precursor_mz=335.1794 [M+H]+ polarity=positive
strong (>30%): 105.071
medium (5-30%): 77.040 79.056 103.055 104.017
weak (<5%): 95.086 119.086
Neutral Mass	334.1715
Candidate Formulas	C18H26N2O2S (+1.9 ppm), C15H24F6O (-3.0 ppm), C17H31ClO2S (-3.6 ppm), C18H23FN2O3 (+8.5 ppm); 40 CHNOPSFCl formulas within 10 ppm
Formula	C18H26N2O2S
Rdbe	7
Groups	amide; thioether; benzene ring
Smiles	Cc1cccc(C2(CNC(=O)CSCC(N)=O)CCCCC2)c1
Instrument	Bruker timsTOF Pro 2
Collision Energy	60 eV
Ccs	185.8
